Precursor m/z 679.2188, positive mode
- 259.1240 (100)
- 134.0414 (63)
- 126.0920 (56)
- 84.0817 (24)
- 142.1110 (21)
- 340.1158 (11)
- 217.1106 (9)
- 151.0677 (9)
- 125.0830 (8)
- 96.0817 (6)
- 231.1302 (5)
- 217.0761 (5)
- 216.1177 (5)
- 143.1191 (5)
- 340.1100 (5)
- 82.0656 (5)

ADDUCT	[2M+H]+
FORMULA	C15H18FN3O3S
PRECURSOR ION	C30H37F2N6O6S2+
RDBE	8
GROUPS	lactam, nitrile, sulfonamide, benzene ring, aryl fluoride
SMILES	CC1(C)NC(=O)CCC1NS(=O)(=O)Cc1ccc(F)cc1C#N
INSTRUMENT	Bruker timsTOF Pro 2
COLLISION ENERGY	60 eV
CCS	237.9
